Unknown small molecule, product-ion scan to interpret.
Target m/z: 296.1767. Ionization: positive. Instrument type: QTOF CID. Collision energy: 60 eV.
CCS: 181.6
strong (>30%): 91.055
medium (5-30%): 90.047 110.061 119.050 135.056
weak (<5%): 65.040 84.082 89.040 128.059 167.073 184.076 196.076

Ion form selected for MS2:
[M+H]+
MolecularFormula:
C18H21N3O
Proposed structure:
Cc1cc(NC(=O)c2cccc(CN3CCCC3)c2)ccn1
